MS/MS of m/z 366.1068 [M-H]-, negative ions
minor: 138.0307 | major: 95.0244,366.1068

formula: C17H16F3N3O3
fragments: 138.0307 C5H4N3O2-; 95.0244 C4H3N2O-
groups: amide; benzene ring; trifluoromethyl
smiles: O=C(NC1(c2cccc(C(F)(F)F)c2)CCOCC1)c1ccc(=O)[nH]n1
instrument: Bruker timsTOF Pro 2
collision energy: 40 eV
ccs: 198.6
